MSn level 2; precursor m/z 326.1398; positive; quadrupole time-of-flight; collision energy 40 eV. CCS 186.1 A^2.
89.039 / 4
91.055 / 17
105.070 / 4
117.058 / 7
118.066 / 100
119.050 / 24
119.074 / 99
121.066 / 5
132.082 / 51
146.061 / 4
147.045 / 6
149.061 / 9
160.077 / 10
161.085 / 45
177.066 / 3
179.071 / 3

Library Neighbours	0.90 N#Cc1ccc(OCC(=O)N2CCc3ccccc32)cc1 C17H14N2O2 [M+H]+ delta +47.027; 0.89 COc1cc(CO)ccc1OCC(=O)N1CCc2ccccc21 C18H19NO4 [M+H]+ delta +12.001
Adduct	[M+H]+
Formula	C19H19NO4
Fragments	161.085 C10H11NO+; 160.077 C10H10NO+; 149.061 C9H9O2+; 132.082 C9H10N+; 119.074 C8H9N+; 119.050 C8H7O+; 118.066 C8H8N+; 91.055 C7H7+
Smiles	COC(=O)Cc1ccc(OCC(=O)N2CCc3ccccc32)cc1
